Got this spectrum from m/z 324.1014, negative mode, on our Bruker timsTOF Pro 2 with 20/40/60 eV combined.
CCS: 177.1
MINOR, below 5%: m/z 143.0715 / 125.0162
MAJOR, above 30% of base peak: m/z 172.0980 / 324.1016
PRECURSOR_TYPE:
[M-H]-
Exact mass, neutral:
325.1081
Candidate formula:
C16H20ClNO4
What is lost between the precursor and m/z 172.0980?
C8H5ClO
Connectivity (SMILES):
O=C(Cc1ccccc1Cl)NCC(C(=O)O)C1CCOCC1
